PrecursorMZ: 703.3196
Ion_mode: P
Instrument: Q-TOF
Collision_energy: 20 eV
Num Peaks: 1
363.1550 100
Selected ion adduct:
[2M+Na]+
So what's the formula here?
C17H20N6O2
Precursor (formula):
C34H40N12NaO4+
Which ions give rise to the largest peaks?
363.1550 C17H20N6NaO2+
